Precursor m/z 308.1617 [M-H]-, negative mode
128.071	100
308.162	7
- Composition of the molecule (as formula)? C15H23N3O4
- Which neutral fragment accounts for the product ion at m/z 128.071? C9H12N2O2
- Translate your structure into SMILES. CC(C)(C)c1coc(CNC(=O)N2CCCC(C(=O)O)C2)n1
- MS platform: Orbitrap ID-X
- Which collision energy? NCE 20/30/60 merged
